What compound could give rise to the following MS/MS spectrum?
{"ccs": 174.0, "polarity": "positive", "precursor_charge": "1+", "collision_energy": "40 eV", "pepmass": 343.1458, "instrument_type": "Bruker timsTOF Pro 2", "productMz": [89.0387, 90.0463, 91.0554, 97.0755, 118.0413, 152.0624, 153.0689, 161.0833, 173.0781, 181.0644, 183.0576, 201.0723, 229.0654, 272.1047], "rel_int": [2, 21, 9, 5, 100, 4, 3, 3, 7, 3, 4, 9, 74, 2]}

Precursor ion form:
[M+H]+
Suggest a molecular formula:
C19H19FN2O3
Output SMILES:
O=C1CCN(C(=O)c2cccc(COc3cccc(F)c3)c2)CCN1
